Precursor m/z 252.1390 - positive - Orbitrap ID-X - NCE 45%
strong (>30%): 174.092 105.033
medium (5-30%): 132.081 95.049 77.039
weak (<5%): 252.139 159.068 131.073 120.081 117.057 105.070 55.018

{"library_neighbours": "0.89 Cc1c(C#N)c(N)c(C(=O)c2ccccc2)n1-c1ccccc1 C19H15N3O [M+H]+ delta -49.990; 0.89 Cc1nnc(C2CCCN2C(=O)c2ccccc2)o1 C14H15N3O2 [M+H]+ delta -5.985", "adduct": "[M+H]+", "neutral_mass": "251.1310", "formula": "C17H17NO", "rdbe": "10", "smiles": "Cc1ccc(C)c(NC=CC(=O)c2ccccc2)c1"}
